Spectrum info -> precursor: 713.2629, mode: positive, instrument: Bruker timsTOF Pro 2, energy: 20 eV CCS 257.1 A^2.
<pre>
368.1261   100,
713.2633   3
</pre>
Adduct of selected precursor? [2M+Na]+
Assigned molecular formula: C22H19NO3
Parent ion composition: C44H38N2NaO6+
Write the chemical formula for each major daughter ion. 368.1261 C22H19NNaO3+
